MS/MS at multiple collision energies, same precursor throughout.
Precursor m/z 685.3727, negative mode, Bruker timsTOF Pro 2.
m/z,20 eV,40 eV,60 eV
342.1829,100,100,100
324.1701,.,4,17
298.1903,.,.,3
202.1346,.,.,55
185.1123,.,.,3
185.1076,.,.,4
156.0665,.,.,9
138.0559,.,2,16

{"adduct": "[2M-H]-", "fragments": "342.1829 C19H24N3O3-, 324.1701 C19H22N3O2-, 202.1346 C12H16N3-, 138.0559 C7H8NO2-", "formula": "C19H25N3O3", "smiles": "CCC(C)C(NC(=O)C1CCC(C(=O)O)C1)c1nc2ccccc2[nH]1", "name": "rac-(1R,3S)-3-{[1-(1H-1,3-benzodiazol-2-yl)-2-methylbutyl]carbamoyl}cyclopentane-1-carboxylic acid"}
